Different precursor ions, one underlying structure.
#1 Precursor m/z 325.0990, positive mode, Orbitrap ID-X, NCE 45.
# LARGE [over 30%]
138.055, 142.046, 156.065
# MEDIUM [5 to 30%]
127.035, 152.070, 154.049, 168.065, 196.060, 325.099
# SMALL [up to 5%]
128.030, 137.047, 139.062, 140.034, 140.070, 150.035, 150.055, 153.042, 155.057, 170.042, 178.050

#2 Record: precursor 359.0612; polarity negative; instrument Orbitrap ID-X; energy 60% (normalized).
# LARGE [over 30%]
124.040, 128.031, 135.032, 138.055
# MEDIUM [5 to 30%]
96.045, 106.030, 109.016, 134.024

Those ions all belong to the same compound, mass 324.0917 from 325.0990 as [M+H]+, 324.0918 from 359.0612 as [M+Cl]-.
Formula: C15H14F2N2O4
Fragments: from the [M+H]+ precursor, 196.060 C9H10NO4+, 168.065 C8H10NO3+, 156.065 C7H10NO3+, 142.046 C7H6F2N+, 138.055 C7H8NO2+
Smiles: COc1cn(CC(=O)Nc2ccc(F)cc2F)c(CO)cc1=O
